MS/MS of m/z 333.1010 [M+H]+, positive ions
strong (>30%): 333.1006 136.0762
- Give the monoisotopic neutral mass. 332.0928
- Candidate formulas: C17H17ClN2O3 (+2.9 ppm), C11H19ClF2N2O5 (-4.0 ppm), C12H14F6N2O2 (-6.7 ppm), C9H22FN4O2PS2 (+9.5 ppm); 81 CHNOPSFCl formulas within 10 ppm
- Provide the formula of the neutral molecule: C17H17ClN2O3
- Main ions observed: 136.0762 C8H10NO+
- Proposed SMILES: COc1cc(CCNC(=O)C2COc3ccc(Cl)cc32)ccn1
- Instrument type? Bruker timsTOF Pro 2
- Energy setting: 20 eV
- CCS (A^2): 164.7
